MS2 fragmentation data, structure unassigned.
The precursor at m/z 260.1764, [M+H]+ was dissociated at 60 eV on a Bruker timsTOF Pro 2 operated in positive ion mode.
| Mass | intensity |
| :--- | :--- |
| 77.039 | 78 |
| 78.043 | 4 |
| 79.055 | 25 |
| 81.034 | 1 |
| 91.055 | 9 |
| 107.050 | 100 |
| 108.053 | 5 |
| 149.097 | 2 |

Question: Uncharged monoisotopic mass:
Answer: 259.1685
Question: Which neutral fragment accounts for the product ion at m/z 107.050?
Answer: C8H15N3
Question: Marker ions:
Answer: 91.055 = benzyl/tropylium; 77.039 = phenyl
Question: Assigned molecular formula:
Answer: C15H21N3O
Question: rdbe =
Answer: 7
Question: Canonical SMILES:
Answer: CCCOc1cccc(CNCCn2ccnc2)c1
